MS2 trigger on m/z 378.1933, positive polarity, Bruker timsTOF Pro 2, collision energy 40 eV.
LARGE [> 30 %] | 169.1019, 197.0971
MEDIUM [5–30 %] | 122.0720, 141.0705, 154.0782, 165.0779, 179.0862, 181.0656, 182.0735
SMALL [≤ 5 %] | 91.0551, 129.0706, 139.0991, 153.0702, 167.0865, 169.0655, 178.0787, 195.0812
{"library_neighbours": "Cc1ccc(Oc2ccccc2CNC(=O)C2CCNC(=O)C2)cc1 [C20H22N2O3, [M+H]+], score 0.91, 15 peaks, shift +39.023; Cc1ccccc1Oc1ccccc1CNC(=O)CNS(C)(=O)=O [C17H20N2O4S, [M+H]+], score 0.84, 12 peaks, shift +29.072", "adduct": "[M+H]+", "formula": "C21H23N5O2", "smiles": "Cc1cccc(Oc2ccccc2CNC(=O)NC2CCc3ncnn3C2)c1"}
